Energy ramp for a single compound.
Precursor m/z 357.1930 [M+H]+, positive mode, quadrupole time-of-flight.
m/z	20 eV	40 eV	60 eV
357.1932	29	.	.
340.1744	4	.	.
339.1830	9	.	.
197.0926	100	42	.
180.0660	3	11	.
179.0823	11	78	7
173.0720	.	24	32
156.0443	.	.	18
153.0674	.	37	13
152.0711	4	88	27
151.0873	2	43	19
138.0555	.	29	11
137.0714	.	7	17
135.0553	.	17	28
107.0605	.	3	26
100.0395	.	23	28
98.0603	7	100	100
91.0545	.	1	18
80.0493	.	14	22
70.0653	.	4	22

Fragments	179.0823 C9H11N2O2+, 173.0720 C10H9N2O+, 156.0443 C10H6NO+, 153.0674 C7H9N2O2+, 152.0711 C8H10NO2+, 151.0873 C8H11N2O+, 138.0555 C7H8NO2+, 137.0714 C7H9N2O+
Formula	C19H24N4O3
Smiles	CC(C)c1ccc(-c2noc(CCC(=O)NC3CCC(=O)NC3)n2)cc1
